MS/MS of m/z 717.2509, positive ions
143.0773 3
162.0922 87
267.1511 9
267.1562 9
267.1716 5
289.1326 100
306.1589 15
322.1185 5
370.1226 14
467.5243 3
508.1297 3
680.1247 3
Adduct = [2M+Na]+
Formula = C17H21N3O3S
Fragments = 162.0922 C10H12NO+
Smiles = Cc1cc(C(=O)Nc2ccc(CS(N)(=O)=O)cc2)c(C)n1C1CC1
Instrument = Bruker timsTOF Pro 2
Collision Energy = 60 eV
Ccs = 260.8
